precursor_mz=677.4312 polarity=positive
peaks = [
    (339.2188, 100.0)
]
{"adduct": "[2M+H]+", "neutral_mass": "338.2107", "formula": "C20H26N4O", "instrument": "Bruker timsTOF Pro 2", "collision_energy": "20 eV", "ccs": "269.8"}
